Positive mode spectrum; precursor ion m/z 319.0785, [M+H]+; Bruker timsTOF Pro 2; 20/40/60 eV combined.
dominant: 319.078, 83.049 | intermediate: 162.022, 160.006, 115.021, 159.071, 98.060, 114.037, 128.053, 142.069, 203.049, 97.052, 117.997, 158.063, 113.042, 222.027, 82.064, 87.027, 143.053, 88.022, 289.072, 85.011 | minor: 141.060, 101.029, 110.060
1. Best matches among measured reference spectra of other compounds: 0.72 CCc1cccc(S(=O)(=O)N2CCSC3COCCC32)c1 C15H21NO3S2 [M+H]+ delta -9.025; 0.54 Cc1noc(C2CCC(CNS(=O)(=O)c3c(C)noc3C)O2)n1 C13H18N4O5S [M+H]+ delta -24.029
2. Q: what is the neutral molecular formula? C12H18N2O4S2
3. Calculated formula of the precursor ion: C12H19N2O4S2+
4. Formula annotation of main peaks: 162.022 C5H8NO3S+; 160.006 C5H6NO3S+; 159.071 C7H13NOS+; 115.021 C5H7OS+; 83.049 C5H7O+
5. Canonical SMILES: Cc1noc(C)c1S(=O)(=O)N1CCSC2COCCC21
